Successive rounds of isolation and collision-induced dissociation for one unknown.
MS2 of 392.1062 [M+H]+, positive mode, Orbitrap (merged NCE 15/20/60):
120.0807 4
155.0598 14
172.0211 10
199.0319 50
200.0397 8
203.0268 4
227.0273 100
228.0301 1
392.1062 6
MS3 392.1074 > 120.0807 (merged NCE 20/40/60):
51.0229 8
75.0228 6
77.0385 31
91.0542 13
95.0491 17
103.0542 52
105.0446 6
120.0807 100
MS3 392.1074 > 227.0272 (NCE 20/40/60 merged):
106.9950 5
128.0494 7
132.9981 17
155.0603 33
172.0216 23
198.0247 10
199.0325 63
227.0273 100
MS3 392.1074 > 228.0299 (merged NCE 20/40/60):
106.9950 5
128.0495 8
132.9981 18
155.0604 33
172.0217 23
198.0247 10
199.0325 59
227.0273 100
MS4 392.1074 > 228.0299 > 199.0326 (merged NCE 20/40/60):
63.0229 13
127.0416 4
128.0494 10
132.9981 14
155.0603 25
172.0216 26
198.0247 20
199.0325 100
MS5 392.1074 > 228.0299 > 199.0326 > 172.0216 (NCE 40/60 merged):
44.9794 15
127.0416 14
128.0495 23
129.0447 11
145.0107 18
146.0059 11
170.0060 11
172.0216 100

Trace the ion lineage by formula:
C21H18N3O3S+ -(C13H8N2O3S)-> C8H10N+
C21H18N3O3S+ -(C9H11NO2)-> C12H7N2OS+
- Molecular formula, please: C21H17N3O3S
- Assigned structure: O=C(NC(Cc1ccccc1)C(=O)O)c1ccc2nc(-n3cccc3)sc2c1
